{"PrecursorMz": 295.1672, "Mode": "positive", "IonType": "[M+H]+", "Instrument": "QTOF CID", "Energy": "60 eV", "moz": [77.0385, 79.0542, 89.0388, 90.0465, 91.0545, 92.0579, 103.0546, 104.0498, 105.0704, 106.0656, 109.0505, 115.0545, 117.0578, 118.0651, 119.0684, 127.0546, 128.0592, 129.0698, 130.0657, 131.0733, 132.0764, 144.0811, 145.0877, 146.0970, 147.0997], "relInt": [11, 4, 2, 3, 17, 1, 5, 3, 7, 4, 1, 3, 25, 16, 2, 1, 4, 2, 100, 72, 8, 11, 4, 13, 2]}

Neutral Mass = 294.1593
Diagnostic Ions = 91.0545 = benzyl/tropylium, 77.0385 = phenyl
Formula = C16H18N6
Rdbe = 11
Smiles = Cc1cc(NC2Cc3ccccc3N(C)C2)n2ncnc2n1
